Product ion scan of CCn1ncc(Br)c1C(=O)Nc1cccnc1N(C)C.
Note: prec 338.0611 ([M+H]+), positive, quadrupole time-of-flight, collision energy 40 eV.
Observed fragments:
**over 30%** 146.0718 [C8H8N3+], 172.9351 [C4H2BrN2O+], 200.9665 [C6H6BrN2O+]
**5 to 30%** 108.0685 [C6H8N2+], 158.9556 [C4H4BrN2+], 186.9872
**up to 5%** 117.0587, 136.0876 [C7H10N3+], 164.0826 [C8H10N3O+], 178.1343
Ion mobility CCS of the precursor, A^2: 169.1
